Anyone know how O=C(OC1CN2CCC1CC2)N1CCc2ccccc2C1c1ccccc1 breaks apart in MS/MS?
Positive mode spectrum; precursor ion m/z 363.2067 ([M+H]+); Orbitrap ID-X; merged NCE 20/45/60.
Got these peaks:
363.206 | 999; 110.096 | 977; 193.101 | 693; 82.065 | 542; 115.054 | 515; 105.033 | 434; 178.078 | 284; 81.070 | 170; 91.054 | 152; 236.107 | 98; 42.034 | 81; 56.049 | 80; 154.086 | 80; 55.054 | 77; 79.054 | 73; 158.060 | 55
